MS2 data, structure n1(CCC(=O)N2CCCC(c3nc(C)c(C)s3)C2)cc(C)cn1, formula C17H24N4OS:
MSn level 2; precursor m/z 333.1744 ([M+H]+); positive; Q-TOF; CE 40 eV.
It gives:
# peak_mz	relative abundance	Annotation
83.0606	40	C4H7N2+
137.0712	26	C7H9N2O+
165.0608	8	C9H11NS+
168.0843	6	C9H14NS+
180.0845	100	C10H14NS+
182.0809	5
197.1115	7	C10H17N2S+
251.1216	20	C13H19N2OS+
Collision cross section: 169.9
